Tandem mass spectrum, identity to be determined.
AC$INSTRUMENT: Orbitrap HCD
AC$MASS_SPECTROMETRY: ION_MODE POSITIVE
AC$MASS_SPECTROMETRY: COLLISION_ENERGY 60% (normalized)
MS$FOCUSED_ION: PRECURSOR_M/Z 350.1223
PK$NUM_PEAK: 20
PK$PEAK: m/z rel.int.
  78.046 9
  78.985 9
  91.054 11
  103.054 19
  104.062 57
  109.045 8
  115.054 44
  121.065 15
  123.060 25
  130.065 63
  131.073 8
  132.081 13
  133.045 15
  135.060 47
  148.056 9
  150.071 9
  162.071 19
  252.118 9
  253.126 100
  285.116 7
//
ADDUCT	[M+H]+
FORMULA	C18H20FNO3S
GROUPS	alcohol, tertiary amine, benzene ring, aryl fluoride
SMILES	CS(=O)(=O)c1ccc(C(O)CN2CCc3ccc(F)cc3C2)cc1
